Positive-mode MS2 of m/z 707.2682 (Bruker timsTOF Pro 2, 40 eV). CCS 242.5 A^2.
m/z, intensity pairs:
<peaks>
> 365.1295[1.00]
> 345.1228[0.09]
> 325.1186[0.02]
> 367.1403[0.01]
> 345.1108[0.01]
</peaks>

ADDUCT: [2M+Na]+
NEUTRAL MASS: 342.1391
FORMULA: C16H20F2N2O4
